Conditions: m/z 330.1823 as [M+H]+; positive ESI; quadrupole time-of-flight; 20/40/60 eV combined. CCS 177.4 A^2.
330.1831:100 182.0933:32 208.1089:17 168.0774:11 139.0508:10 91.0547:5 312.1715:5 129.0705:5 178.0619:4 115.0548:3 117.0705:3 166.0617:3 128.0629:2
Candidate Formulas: C11H23N9OS (+1.2 ppm), C18H23N3O3 (+3.3 ppm), C12H25F2N3O5 (-3.7 ppm), C15H27ClF3NO (+5.2 ppm), C10H27N5O5S (+5.3 ppm); 35 CHNOPSFCl formulas within 10 ppm
Formula: C18H23N3O3
Diagnostic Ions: 91.0547 = benzyl/tropylium
Smiles: COc1cc(OC)nc(N2CCC(c3ccccc3)C(CO)C2)n1
